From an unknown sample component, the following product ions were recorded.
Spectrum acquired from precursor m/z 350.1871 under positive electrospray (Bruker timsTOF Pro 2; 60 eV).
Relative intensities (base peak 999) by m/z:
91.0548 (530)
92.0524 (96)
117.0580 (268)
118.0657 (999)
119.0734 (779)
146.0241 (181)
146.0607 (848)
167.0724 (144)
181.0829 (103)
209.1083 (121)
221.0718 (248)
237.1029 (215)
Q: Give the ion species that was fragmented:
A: [M+H]+
Q: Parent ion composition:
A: C21H24N3O2+
Q: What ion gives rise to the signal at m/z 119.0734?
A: C8H9N+
Q: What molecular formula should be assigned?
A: C21H23N3O2
Q: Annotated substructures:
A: amide, benzene ring, pyridine, piperidine
Q: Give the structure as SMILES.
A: O=C(Nc1cccc(C(=O)N2CCCCC2)c1)c1ccnc(C2CC2)c1
